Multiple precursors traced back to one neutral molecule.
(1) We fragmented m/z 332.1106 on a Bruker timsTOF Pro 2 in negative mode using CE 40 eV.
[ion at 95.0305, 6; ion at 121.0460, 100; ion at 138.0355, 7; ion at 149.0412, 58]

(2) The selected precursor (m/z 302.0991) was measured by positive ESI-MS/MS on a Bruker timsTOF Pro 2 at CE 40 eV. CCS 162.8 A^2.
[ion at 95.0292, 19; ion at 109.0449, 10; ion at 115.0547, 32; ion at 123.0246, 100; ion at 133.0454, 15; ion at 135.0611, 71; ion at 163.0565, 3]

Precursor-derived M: 333.1179 from 332.1106 as [M-H]-, 333.1180 from 302.0991 as [M+H-CH3OH]+.
Formula	C18H17F2NO3
Fragments	from the [M+H-CH3OH]+ precursor, 123.0246 C7H4FO+; 115.0547 C9H7+; 109.0449 C7H6F+; 95.0292 C6H4F+
Smiles	COC(=O)C(CNC(=O)c1ccc(F)cc1)Cc1ccc(F)cc1
